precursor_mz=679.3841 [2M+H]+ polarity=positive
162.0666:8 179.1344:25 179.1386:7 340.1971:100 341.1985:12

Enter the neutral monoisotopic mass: 339.1871. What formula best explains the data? C16H23F2N5O. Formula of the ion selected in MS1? C32H47F4N10O2+. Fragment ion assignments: 179.1344 C8H17F2N2+, 162.0666 C8H8N3O+. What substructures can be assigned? tertiary amine; urea; piperazine; pyrimidine. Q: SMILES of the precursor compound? CCC1CN(C(=O)Nc2cnc(C3CC3)nc2)CCN1CC(F)F. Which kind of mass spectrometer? Bruker timsTOF Pro 2. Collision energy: 20 eV. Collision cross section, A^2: 267.8.
